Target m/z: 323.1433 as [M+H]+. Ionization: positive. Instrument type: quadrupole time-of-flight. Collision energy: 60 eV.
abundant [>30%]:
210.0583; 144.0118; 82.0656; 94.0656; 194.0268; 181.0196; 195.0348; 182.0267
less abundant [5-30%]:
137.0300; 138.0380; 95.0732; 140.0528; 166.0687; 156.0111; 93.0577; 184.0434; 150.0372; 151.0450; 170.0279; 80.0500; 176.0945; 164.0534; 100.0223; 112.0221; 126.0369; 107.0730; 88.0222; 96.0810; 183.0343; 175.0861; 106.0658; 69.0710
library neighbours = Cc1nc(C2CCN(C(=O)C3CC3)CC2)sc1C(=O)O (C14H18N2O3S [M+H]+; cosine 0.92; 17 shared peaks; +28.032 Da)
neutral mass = 322.1351
candidate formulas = C10H21F3N2O6 (+2.6 ppm), C16H22N2O3S (+2.8 ppm), C19H18F4 (+4.8 ppm), C10H22ClF3N4O2 (-7.2 ppm); 45 CHNOPSFCl formulas within 10 ppm
formula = C16H22N2O3S
fragments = 210.0583 C10H12NO2S+, 144.0118 C5H6NO2S+, 82.0656 C5H8N+
groups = carboxylic acid, amide, piperidine, thiazole
smiles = Cc1nc(C2CCN(C(=O)CC3CCC3)CC2)sc1C(=O)O
name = 2-[1-(2-cyclobutylacetyl)piperidin-4-yl]-4-methyl-1,3-thiazole-5-carboxylic acid
